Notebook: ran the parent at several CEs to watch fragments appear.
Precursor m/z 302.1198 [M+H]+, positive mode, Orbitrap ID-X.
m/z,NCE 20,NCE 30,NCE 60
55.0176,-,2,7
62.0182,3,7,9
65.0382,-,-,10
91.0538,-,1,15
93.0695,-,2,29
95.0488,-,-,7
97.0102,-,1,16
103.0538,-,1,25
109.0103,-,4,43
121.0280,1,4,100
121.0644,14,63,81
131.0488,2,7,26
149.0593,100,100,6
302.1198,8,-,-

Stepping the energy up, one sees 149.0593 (C9H9O2+) lose its lead to 121.0280 (C7H5O2+).
- What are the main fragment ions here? 149.0593 C9H9O2+; 131.0488 C9H7O+; 121.0644 C8H9O+; 121.0280 C7H5O2+; 109.0103 C6H5S+; 103.0538 C8H7+; 97.0102 C5H5S+; 93.0695 C7H9+
- Predicted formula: C17H19NO2S
- Canonical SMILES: C(C)Oc1ccccc1C(=O)NCC1(c2cccs2)CC1
